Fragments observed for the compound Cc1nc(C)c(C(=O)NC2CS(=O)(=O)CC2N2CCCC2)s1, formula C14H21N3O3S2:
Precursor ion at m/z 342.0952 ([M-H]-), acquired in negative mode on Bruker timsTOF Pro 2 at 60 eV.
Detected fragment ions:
Peak m/z|norm. int.
70.996|100
112.024|19
63.962|5
